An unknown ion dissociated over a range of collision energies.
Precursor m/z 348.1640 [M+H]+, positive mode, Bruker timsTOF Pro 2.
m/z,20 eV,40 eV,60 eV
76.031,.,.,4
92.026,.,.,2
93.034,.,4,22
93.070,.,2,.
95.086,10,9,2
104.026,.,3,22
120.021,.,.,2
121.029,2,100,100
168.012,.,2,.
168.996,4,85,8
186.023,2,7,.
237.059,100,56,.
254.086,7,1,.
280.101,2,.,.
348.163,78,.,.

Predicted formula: C19H25NO3S
Enter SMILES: O=C(NCC1(C2CC2)CC1)c1ccc(S(=O)(=O)C2CCCC2)cc1
